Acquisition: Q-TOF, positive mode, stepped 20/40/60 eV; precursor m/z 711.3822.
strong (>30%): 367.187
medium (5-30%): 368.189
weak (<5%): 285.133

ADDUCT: [2M+Na]+
FORMULA: C17H24N6O2
SMILES: N1(C(=O)CCn2cc(C)cn2)CCN(c2nc(C)cc(OC)n2)CC1
NAME: 1-[4-(4-methoxy-6-methylpyrimidin-2-yl)piperazin-1-yl]-3-(4-methyl-1H-pyrazol-1-yl)propan-1-one
